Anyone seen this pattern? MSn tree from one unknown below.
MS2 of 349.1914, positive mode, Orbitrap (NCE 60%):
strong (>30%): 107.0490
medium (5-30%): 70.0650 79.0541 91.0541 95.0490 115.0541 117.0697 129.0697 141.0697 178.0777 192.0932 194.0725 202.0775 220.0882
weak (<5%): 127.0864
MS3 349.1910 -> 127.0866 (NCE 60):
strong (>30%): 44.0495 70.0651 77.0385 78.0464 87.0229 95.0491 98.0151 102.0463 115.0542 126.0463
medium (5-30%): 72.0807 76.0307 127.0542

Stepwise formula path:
C22H25N2O2+ -(C16H14O)-> C6H11N2O+
Q: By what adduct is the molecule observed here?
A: [M+H]+
Q: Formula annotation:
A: C22H24N2O2
Q: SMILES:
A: CN(CCC=C1c2ccccc2COc2ccccc21)C1CCNC1=O
